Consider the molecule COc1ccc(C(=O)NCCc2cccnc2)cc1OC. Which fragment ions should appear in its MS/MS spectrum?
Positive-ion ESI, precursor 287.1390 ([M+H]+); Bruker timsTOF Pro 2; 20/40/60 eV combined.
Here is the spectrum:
> 30 %: 106.0655, 287.1396 | 5–30 %: 77.0385, 78.0339 | ≤ 5 %: 79.0541, 93.0575, 124.0523, 139.0758, 149.0715, 165.0551, 182.0818
